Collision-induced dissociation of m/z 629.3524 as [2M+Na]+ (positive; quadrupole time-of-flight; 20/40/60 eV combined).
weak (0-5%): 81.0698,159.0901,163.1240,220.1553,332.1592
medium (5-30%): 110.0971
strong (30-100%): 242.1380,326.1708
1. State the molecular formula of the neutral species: C14H21N7O
2. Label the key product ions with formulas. 326.1708 C14H21N7NaO+; 242.1380 C11H17N5Na+; 220.1553 C11H18N5+; 110.0971 C7H12N+
3. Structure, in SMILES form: n1c(C2(NCc3nnnn3C3CC3)CCCCC2)noc1C
